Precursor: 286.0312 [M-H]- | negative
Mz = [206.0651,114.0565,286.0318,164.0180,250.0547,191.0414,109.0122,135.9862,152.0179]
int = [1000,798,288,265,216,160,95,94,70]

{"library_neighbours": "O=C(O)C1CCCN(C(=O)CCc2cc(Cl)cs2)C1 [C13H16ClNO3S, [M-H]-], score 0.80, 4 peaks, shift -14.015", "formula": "C12H14ClNO3S", "precursor_ion": "C12H13ClNO3S-", "fragments": "206.0651 C11H12NOS-; 164.0180 C8H6NOS-; 114.0565 C5H8NO2-", "rdbe": "6", "smiles": "CC(C(=O)N1CCC(C(=O)O)C1)c1ccc(Cl)s1", "instrument": "Bruker timsTOF Pro 2", "collision_energy": "20/40/60 eV combined", "ccs": "169.7"}
